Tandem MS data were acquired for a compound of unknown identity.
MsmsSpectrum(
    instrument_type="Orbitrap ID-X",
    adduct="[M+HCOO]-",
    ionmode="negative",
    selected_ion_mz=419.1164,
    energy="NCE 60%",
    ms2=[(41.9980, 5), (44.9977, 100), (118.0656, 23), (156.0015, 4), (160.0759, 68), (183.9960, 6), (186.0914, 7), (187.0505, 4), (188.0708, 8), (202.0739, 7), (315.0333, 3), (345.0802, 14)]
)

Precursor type [M+HCOO]-; M(neutral) = 419.1164 - 44.9982 = 374.1182 Da.
Elemental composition C20H20ClFN2O2 (-4.1 ppm, RDBE 11), picked from 65 formulas within 5 ppm.
Subformula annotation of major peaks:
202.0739 C11H10N2O2-, loss of C10H11ClFO2
188.0708 C11H10NO2-, loss of C10H11ClFNO2
186.0914 C12H12NO-, loss of C9H9ClFNO3
160.0759 C10H10NO-, loss of C11H11ClFNO3
118.0656 C8H8N-, loss of C13H13ClFNO4
Confirmed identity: N-[(3-CHLORO-4-FLUOROPHENYL)METHYL]-1-(4-ACETAMIDOPHENYL)CYCLOBUTANE-1-CARBOXAMIDE, C20H20ClFN2O2, c1cc(C2(C(=O)NCc3ccc(F)c(Cl)c3)CCC2)ccc1NC(C)=O
